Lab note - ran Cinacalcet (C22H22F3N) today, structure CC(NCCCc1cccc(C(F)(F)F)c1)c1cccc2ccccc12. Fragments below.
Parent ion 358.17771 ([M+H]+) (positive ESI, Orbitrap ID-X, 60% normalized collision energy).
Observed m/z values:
Tall [>30%]: 155.08542
Medium [5-30%]: 115.05410 129.06966 153.06985 154.07759
Short [<5%]: 159.04134
